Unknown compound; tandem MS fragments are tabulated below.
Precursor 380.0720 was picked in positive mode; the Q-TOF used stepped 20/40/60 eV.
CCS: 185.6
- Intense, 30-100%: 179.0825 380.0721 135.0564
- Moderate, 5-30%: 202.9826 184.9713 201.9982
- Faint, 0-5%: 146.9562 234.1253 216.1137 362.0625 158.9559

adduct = [M+H]+
neutral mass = 379.0644
formula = C15H18BrN5O2
rdbe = 9
smiles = CC1Cc2c(C(=O)N3CC(n4cc(Br)cn4)C3)n[nH]c2C(C)O1
